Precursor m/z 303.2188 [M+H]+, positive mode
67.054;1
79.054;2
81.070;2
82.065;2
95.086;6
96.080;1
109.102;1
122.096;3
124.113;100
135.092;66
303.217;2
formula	C17H26N4O
smiles	n1c(CNC(=O)C23CCCCC2NCC3)cc(C2CC2)n1C
instrument	Bruker timsTOF Pro 2
collision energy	40 eV
ccs	181.2
